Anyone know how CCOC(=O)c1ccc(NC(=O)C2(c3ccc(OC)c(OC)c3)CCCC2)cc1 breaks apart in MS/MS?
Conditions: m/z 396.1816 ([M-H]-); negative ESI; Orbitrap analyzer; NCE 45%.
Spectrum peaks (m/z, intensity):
192.0655(7)
190.0990(14)
189.0911(100)
175.0755(27)
